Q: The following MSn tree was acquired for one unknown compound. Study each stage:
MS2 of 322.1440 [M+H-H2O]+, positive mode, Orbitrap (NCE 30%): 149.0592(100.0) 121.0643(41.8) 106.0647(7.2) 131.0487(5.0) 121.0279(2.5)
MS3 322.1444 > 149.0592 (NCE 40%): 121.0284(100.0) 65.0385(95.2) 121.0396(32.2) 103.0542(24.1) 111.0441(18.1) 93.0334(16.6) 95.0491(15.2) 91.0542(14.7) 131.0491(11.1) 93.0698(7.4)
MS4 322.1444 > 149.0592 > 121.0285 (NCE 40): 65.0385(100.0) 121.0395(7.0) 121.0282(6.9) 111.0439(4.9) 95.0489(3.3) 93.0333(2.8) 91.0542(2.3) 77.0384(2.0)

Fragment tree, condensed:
C20H20NO3+ -(C11H11NO)-> C9H9O2+ -(C2H4)-> C7H5O2+
From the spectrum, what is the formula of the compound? C20H21NO4
Assigned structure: O(CC)c1ccccc1C(=O)NCC(C)(O)c1cc2ccccc2o1
